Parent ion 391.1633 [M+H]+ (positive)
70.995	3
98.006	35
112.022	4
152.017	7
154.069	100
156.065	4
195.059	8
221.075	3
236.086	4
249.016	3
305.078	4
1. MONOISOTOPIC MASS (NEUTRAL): 390.1548
2. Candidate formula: C19H26N4OS2
3. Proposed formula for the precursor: C19H27N4OS2+
4. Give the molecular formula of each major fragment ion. 195.059 C9H11N2OS+; 154.069 C8H12NS+; 152.017 C7H6NOS+; 112.022 C5H6NS+; 98.006 C4H4NS+
5. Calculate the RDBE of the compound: 9
6. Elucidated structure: CC(C)(C)c1nc(CN2CCN(C(=O)c3csc(C4CC4)n3)CC2)cs1
7. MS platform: Bruker timsTOF Pro 2
8. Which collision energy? 40 eV
9. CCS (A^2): 202.1
